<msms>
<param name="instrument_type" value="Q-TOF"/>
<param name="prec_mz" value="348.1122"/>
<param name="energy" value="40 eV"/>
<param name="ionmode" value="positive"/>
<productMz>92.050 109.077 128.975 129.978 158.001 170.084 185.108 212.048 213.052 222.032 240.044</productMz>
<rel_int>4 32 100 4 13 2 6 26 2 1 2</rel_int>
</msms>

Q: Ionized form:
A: [M+H]+
Q: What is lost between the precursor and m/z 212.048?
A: C7H8N2O
Q: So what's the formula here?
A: C17H18ClN3O3
Q: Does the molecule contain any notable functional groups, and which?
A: amide, pyridine, piperidine, furan, aryl chloride
Q: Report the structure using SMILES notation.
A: Cc1ccc(NC(=O)C2CCN(C(=O)c3ccc(Cl)o3)CC2)nc1
